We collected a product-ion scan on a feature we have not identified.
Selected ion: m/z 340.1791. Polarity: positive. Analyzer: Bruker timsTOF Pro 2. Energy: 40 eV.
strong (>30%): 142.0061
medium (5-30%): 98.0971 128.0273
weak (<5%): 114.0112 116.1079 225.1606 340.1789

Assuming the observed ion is [M+H]+, M is 340.1791 - 1.0073 = 339.1718 Da.
Formula: C17H26ClN3O2, +1.4 ppm, RDBE 6 (one of 33 candidates at 10 ppm).
Fragment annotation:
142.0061 C6H5ClNO+, loss of C11H22N2O
98.0971 C6H12N+, loss of C11H15ClN2O2
Fragment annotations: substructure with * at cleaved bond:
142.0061 *C(=O)c1cc(Cl)cn1C
98.0971 *CCN1CCCC1
The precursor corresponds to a C17H26ClN3O2 species with structure Cn1cc(Cl)cc1C(=O)N1CCC(OCCN2CCCC2)CC1.
